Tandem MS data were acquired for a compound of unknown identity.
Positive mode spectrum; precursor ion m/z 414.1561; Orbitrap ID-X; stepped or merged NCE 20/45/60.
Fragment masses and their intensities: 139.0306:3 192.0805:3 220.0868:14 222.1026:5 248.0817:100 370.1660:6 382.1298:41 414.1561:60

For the [M+H]+ case the neutral comes to 414.1561 - 1.0073 = 413.1488 Da.
Candidates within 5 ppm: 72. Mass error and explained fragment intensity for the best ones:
C23H19N5O3 +0.1 ppm, 98%
C14H21FN9O3P -0.2 ppm, 92%
C18H20ClN9O +2.2 ppm, 96%
Discriminating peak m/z 370.1660: C23H19N5O3 explains as C22H20N5O+; C18H20ClN9O has no candidate.
C23H19N5O3 accounts for the largest share of fragment intensity and is selected (+0.1 ppm, RDBE 17).
Fragment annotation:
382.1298 C22H16N5O2+, loss of methanol (CH4O)
370.1660 C22H20N5O+, loss of carbon dioxide (CO2)
248.0817 C15H10N3O+, loss of C8H10N2O2
222.1026 C14H12N3+, loss of C9H8N2O3
220.0868 C14H10N3+, loss of C9H10N2O3
Annotated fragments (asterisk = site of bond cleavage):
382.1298 *C(=O)Nc1ccc(NC(=O)c2cn(-c3ccccc3)nc2-c2cccnc2)cc1
248.0817 *C(=O)c1cn(-c2ccccc2)nc1-c1cccnc1
222.1026 *c1cn(-c2ccccc2)nc1-c1cccnc1
220.0868 *c1cn(-c2ccccc2)nc1-c1cccnc1
Pretty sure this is COC(=O)Nc1ccc(NC(=O)c2cn(-c3ccccc3)nc2-c2cccnc2)cc1 - formula checks out as C23H19N5O3.
